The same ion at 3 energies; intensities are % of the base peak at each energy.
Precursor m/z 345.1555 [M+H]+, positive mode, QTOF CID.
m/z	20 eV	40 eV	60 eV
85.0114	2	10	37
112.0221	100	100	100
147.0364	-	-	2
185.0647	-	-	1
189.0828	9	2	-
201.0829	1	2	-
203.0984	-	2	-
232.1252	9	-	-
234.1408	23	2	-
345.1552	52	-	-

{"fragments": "234.1408 C13H17FN3+; 112.0221 C5H6NS+", "formula": "C18H21FN4S", "smiles": "C1CN(c2ccc(F)cc2C#N)CC1CN(C)Cc1scnc1C", "name": "5-fluoro-2-[3-({methyl[(4-methyl-1,3-thiazol-5-yl)methyl]amino}methyl)pyrrolidin-1-yl]benzonitrile"}
